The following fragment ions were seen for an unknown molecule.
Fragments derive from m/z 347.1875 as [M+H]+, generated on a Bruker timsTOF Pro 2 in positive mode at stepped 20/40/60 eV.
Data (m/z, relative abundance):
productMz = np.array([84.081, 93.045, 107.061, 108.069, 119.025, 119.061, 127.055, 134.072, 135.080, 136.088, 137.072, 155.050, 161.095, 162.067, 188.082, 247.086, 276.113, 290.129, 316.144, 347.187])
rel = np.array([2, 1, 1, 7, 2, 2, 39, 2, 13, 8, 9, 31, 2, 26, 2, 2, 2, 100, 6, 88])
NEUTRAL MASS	346.1794
FRAGMENTS	290.129 C18H16N3O+, 155.050 C11H7O+, 127.055 C10H7+
FORMULA	C21H22N4O
RDBE	13
SMILES	CN1CCN(c2ccc(NC(=O)c3cccc4ccccc34)cn2)CC1
NAME	N-[6-(4-methylpiperazin-1-yl)pyridin-3-yl]naphthalene-1-carboxamide
